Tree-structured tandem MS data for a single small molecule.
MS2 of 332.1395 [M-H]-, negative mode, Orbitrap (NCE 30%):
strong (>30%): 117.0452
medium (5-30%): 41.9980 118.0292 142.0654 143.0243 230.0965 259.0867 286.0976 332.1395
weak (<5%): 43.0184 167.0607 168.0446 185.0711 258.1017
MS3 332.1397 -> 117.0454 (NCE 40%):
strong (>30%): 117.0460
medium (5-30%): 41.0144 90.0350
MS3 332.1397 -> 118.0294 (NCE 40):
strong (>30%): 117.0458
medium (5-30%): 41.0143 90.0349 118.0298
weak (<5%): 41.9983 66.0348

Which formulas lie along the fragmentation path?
C20H18N3O2- -(C13H13NO2)-> C7H5N2-
C20H18N3O2- -(C13H14N2O)-> C7H4NO-
FORMULA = C20H19N3O2
SMILES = CCOc1ccccc1C=NNC(=O)c1cc2ccccc2nc1C
